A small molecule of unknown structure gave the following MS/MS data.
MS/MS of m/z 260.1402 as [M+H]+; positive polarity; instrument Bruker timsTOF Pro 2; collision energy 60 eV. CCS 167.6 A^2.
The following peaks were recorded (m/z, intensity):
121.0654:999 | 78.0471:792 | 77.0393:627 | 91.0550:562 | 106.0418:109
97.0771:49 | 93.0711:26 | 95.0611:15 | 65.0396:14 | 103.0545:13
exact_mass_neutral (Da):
259.1321
Fragment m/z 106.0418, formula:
C5H4N3+
Q: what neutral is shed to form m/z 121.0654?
C6H9N3O
Are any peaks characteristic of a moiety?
121.0654 = methoxybenzyl, 91.0550 = benzyl/tropylium, 77.0393 = phenyl
Determine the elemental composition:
C14H17N3O2
Structure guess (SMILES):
COc1ccc(CNC(=O)c2c(C)cnn2C)cc1
